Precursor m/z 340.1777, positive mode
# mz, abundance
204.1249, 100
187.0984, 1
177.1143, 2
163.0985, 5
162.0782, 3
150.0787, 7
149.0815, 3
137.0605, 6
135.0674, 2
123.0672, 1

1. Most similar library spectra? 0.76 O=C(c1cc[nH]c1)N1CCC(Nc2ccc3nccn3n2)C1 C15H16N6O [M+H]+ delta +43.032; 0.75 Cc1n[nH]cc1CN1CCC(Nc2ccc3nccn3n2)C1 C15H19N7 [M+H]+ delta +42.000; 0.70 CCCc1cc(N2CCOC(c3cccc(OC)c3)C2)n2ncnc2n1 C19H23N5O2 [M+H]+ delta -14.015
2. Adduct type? [M+H]+
3. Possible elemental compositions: C18H21N5O2 (+2.6 ppm), C10H22F5N5O2 (+3.1 ppm), C10H26ClN9S (-4.8 ppm), C13H22ClN9 (+5.2 ppm), C12H26ClN5O4 (+9.1 ppm); 33 CHNOPSFCl formulas within 10 ppm
4. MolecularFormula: C18H21N5O2
5. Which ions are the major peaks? 204.1249 C10H14N5+, 162.0782 C7H8N5+, 150.0787 C6H8N5+, 137.0605 C8H9O2+
6. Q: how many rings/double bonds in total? 11
7. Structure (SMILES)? COc1ccc2c(c1)OC(C)(C)CN(c1ncnc3c1cnn3C)C2
8. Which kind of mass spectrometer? Bruker timsTOF Pro 2
9. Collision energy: 40 eV
10. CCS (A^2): 180.2
